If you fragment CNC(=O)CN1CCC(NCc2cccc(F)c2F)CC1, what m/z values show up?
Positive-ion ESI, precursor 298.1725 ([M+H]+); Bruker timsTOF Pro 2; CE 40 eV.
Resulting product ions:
84.082 -> I=0.21 "C5H10N+"
96.082 -> I=1.00 "C6H10N+"
101.072 -> I=0.19 "C4H9N2O+"
124.077 -> I=0.13 "C7H10NO+"
127.036 -> I=0.07 "C7H5F2+"
155.119 -> I=0.07 "C8H15N2O+"
196.094 -> I=0.06 "C11H12F2N+"
Ion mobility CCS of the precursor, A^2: 166.5
